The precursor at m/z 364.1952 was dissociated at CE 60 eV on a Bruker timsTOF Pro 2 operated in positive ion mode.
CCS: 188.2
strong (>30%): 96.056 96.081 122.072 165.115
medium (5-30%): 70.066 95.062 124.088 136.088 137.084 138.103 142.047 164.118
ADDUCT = [M+H]+
NEUTRAL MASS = 363.1871
FORMULA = C18H23F2N5O
SMILES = CC(C)n1cnnc1C1CCCN(CC(=O)Nc2cc(F)ccc2F)C1
